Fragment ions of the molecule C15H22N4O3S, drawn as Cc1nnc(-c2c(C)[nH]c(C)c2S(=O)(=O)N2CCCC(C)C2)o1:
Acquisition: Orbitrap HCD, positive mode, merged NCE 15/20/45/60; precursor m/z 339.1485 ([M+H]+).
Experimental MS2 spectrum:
m/z	intensity
57.0446	0.024
67.0176	0.041
84.0805	0.036
98.0961	0.140
100.1118	0.063
107.0602	0.028
123.0551	0.042
131.0599	0.040
135.0551	0.214
154.0319	0.021
169.0191	0.064
192.0766	0.099
240.0437	0.086
339.1483	1.000
